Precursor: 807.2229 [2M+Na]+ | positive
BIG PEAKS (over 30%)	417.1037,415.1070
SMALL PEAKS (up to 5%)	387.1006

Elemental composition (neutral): C17H18ClFN6O2. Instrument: Bruker timsTOF Pro 2. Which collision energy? 40 eV. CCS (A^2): 267.9.
